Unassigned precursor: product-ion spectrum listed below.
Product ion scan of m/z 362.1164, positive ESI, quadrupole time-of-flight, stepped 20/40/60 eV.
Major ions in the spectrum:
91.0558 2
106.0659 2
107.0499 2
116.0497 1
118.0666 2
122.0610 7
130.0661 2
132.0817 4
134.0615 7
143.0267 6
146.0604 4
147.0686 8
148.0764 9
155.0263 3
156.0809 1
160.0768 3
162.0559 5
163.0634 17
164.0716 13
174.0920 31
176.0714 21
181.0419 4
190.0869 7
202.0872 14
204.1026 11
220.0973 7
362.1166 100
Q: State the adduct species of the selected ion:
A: [M+H]+
Q: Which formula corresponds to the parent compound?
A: C19H20ClNO4
Q: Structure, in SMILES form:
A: Cc1ccc(Cl)c(OCC(O)COc2ccc3c(c2)CCC(=O)N3)c1
